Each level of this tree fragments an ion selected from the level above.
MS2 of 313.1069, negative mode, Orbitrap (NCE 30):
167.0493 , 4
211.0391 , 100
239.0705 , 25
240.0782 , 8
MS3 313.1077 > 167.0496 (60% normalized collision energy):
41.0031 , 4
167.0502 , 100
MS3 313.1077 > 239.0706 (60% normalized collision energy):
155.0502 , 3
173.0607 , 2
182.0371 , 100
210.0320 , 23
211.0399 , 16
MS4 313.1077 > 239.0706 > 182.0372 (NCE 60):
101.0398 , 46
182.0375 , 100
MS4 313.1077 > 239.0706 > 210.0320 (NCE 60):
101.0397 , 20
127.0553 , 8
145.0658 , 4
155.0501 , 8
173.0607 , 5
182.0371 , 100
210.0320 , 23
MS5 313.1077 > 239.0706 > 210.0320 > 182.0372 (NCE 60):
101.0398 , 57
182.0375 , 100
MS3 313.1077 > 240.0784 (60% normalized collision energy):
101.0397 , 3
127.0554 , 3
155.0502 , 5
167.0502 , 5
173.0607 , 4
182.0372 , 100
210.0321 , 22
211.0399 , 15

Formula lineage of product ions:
C18H17O5- -(C3H6O2)-> C15H11O3- -(C2H5)-> C13H6O3- -(CO)-> C12H6O2-
C18H17O5- -(C3H5O2)-> C15H12O3-
- PRECURSOR_TYPE: [M-H]-
- What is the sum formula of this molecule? C18H18O5
- Enter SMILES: CCOc1ccc(C(=O)c2ccccc2C(=O)O)cc1OCC
